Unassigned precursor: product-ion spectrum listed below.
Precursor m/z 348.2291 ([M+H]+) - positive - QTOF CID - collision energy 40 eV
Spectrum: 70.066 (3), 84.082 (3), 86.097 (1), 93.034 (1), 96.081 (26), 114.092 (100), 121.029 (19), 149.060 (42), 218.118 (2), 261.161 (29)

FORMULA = C19H29N3O3
SMILES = CCOc1ccc(C(=O)NC2CCN(CCN3CCOCC3)C2)cc1
